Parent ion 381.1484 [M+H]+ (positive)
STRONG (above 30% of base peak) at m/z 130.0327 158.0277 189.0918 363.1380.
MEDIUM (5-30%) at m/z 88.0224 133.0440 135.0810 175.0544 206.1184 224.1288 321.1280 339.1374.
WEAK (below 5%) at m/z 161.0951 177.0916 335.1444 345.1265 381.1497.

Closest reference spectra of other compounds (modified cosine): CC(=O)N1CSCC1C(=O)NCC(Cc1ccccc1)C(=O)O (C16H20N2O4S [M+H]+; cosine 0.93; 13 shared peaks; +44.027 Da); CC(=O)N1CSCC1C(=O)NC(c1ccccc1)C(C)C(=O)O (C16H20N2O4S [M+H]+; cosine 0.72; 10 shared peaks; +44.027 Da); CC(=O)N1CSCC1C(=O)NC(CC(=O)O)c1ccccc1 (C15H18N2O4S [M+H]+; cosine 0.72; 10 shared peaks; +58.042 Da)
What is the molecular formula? C18H24N2O5S
Which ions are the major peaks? 189.0918 C12H13O2+, 158.0277 C6H8NO2S+, 130.0327 C5H8NOS+
Unsaturation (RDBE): 8
Which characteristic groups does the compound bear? carboxylic acid; amide; thioether; benzene ring
Please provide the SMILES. CCOc1ccc(CC(CNC(=O)C2CSCN2C(C)=O)C(=O)O)cc1
Title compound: 3-[(3-acetyl-1,3-thiazolidin-4-yl)formamido]-2-[(4-ethoxyphenyl)methyl]propanoic acid
Instrument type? Bruker timsTOF Pro 2
Energy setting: 20 eV
CCS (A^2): 179.9
